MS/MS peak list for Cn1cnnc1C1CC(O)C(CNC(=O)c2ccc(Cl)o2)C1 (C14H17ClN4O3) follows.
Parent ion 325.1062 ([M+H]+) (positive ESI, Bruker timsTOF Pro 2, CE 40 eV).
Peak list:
79.0556/8 (C6H7+)
84.0568/12 (C3H6N3+)
128.9747/46 (C5H2ClO2+)
146.0720/6 (C8H8N3+)
147.0800/21
162.1029/100 (C9H12N3+)
205.1100/11
307.0985/5 (C14H16ClN4O2+)
